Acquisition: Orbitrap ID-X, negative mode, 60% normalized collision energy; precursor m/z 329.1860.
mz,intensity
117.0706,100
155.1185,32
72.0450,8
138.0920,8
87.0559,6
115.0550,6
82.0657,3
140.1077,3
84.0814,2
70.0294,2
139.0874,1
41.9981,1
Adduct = [M-H]-
Formula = C19H26N2O3
Smiles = CC(C(=O)NC1CCCC1)N1CC(C(=O)O)C(c2ccccc2)C1
